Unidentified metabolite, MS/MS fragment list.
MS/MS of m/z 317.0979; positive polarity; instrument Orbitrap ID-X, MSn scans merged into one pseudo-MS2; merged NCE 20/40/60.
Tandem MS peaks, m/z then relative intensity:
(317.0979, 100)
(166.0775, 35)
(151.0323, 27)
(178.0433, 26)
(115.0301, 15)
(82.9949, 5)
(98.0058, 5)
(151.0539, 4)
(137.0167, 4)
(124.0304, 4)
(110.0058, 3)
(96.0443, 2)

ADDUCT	[M+H]+
FORMULA	C14H13FN6S
SMILES	Fc1cnc(N2CCN(c3nc4cnccc4s3)CC2)nc1
